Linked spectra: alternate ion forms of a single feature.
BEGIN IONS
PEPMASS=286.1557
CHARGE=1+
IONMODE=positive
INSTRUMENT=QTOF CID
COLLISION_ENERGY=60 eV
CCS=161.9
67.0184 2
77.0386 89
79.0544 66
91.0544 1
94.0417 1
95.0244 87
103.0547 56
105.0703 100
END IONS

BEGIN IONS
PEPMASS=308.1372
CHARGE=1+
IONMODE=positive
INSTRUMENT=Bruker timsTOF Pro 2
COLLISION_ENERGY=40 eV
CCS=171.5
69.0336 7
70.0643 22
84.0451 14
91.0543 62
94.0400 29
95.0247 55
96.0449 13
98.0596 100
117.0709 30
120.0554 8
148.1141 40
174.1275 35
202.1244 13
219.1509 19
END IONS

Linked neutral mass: 285.1484 from 286.1557 as [M+H]+, 285.1480 from 308.1372 as [M+Na]+
Empirical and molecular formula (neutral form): C16H19N3O2
Fragment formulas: from the [M+H]+ precursor, 105.0703 C8H9+; 103.0547 C8H7+; 95.0244 C4H3N2O+; 79.0544 C6H7+; 77.0386 C6H5+
Predicted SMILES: O=C(c1cc[nH]n1)N(CCc1ccccc1)C1CCOC1
